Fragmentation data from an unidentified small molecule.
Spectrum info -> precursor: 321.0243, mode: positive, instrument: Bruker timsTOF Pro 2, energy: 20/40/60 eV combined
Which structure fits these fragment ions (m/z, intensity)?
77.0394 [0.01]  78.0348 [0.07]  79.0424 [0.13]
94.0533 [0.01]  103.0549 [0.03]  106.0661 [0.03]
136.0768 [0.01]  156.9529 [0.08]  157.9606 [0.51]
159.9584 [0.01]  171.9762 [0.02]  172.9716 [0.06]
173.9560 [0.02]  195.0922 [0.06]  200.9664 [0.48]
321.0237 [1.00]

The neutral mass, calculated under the [M+H]+ assumption, is 321.0243 - 1.0073 = 320.0170 Da.
Allowing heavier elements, C14H13BrN2O2 fits at +3.1 ppm (RDBE 9).
Fragment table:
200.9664 C6H6BrN2O+, loss of C8H8O
195.0922 C13H11N2+, loss of CH3BrO2
172.9716 C5H6BrN2+, loss of C9H8O2
157.9606 C5H5BrN+, loss of C9H9NO2
156.9529 C5H4BrN+, loss of C9H10NO2
79.0424 C5H5N+, loss of C9H9BrNO2
78.0348 C5H4N+, loss of C9H10BrNO2
Give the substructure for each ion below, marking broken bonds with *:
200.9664 *NC(=O)c1ccncc1Br
157.9606 *c1ccncc1Br
156.9529 *c1ccncc1Br
79.0424 *c1ccncc1*
Structure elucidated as O=C(NC(CO)c1ccccc1)c1ccncc1Br; its formula is C14H13BrN2O2.
Other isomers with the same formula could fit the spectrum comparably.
